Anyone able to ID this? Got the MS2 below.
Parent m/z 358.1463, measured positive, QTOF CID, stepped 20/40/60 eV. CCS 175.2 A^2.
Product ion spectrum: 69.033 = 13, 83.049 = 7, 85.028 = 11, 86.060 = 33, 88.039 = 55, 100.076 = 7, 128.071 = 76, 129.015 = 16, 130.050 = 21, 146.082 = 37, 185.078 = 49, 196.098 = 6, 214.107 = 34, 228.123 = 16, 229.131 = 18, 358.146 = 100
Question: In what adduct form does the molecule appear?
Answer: [M+H]+
Question: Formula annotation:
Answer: C17H21F2NO5
Question: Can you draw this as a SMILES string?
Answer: CC(C)C(Oc1ccc(F)cc1F)C(=O)N1CCOC(CC(=O)O)C1
